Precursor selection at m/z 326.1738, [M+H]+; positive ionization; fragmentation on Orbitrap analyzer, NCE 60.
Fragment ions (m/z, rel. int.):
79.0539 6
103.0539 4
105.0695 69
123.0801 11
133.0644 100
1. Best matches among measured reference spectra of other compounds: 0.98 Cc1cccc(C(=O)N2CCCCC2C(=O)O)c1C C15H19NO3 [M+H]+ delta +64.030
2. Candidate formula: C20H23NO3
3. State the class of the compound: Organoheterocyclic compounds / Isoquinolines and derivatives
4. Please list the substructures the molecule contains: amide; methoxy; benzene ring
5. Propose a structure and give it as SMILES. c1(C)c(C)cccc1C(=O)N1CCc2cc(OC)c(OC)cc2C1
